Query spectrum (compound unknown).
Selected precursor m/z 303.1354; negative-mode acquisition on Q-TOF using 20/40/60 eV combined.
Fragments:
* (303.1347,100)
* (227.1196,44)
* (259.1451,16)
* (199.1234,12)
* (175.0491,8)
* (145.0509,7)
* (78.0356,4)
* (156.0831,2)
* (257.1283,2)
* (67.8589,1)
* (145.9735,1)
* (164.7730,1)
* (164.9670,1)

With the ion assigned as [M-H]-, the free molecule has mass 303.1354 + 1.0073 = 304.1427.
Against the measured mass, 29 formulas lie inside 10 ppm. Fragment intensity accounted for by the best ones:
C16H20N2O4 +1.2 ppm, 96%
C10H21N6O3P +4.6 ppm, 89%
C9H17FN8O3 +6.3 ppm, 89%
Taking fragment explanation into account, C16H20N2O4 ranks highest (+1.2 ppm; RDBE 8).
Annotated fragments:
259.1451 C15H19N2O2-, loss of carbon dioxide (CO2)
227.1196 C14H15N2O-, loss of C2H4O3
199.1234 C13H15N2-, loss of C3H4O4
78.0356 C5H4N-, loss of C11H15NO4
Annotation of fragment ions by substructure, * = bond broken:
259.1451 *C1CC2CCCCC2N1C(=O)c1cccnc1OC
227.1196 *c1ncccc1C(=O)N1C(*)CC2CCCCC21
78.0356 *c1cccnc1*
Match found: C16H20N2O4 / C1CCCC2CC(C(=O)O)N(C(=O)c3cccnc3OC)C12
